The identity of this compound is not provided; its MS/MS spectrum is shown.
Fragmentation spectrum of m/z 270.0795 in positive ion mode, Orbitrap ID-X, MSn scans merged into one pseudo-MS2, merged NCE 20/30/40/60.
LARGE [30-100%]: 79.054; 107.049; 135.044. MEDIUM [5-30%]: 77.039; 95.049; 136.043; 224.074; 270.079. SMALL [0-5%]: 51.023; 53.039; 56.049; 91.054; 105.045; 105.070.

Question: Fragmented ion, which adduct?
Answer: [M+H]+
Question: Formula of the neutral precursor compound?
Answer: C12H15NO4S
Question: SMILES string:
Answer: O=C(O)C(c1ccccc1)N1CCS(=O)(=O)CC1
